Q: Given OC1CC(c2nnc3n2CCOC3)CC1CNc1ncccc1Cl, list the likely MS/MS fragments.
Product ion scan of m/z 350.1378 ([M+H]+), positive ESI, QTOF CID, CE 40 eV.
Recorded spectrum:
<5%: 222.1249,189.0908,132.0811,129.0224 [C5H6ClN2+]
5-30%: 332.1281 [C16H19ClN5O+],192.1140 [C10H14N3O+],160.0877 [C9H10N3+],141.0221 [C6H6ClN2+],126.0667 [C5H8N3O+],106.0656
>30%: 204.1141
CCS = 179.3
